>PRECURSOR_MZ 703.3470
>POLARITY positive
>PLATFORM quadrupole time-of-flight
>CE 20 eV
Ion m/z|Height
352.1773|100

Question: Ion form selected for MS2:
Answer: [2M+H]+
Question: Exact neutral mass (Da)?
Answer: 351.1695
Question: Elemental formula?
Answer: C19H21N5O2
